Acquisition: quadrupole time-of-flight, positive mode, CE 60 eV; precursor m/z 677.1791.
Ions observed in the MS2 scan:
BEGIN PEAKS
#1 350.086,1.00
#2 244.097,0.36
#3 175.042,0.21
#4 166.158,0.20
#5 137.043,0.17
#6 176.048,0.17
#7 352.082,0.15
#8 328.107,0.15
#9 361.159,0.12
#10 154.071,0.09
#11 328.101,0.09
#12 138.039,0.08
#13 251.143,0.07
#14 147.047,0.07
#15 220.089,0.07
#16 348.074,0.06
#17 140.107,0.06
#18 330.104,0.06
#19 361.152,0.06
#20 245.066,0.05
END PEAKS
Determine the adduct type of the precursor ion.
[2M+Na]+
Determine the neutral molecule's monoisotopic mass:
327.0963
Top-ranked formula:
C15H21NO3S2
Assign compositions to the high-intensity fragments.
350.086 C15H21NNaO3S2+, 175.042 C7H11O3S+, 137.043 C8H9S+
functional_groups:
amide; sulfone; pyrrolidine; thiophene
Can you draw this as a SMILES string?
O=C(CC1CCCS(=O)(=O)C1)N1CCCC1c1cccs1
